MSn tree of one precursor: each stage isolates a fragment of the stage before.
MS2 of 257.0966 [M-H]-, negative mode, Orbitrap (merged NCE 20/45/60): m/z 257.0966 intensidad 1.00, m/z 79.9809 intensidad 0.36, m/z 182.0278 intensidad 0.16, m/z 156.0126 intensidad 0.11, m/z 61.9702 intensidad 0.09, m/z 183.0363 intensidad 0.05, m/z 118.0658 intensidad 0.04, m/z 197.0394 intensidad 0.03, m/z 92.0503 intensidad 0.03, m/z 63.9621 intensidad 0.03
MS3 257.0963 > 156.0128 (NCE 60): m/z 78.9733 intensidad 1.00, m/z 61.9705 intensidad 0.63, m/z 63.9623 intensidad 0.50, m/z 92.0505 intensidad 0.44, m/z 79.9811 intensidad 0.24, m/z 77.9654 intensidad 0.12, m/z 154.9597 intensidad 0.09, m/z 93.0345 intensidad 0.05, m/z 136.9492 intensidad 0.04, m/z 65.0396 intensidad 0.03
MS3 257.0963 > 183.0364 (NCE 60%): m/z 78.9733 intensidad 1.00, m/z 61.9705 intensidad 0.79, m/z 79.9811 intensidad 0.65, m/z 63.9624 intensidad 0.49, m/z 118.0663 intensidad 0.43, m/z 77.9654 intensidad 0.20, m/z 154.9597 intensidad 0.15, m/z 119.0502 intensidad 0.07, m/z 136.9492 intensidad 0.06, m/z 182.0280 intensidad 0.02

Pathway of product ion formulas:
C11H17N2O3S- -(C5H11NO)-> C6H6NO2S-
C11H17N2O3S- -(C3H8NO)-> C8H9NO2S-
Suggest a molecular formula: C11H18N2O3S
Enter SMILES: CC(O)CNC(C)c1cccc(S(N)(=O)=O)c1
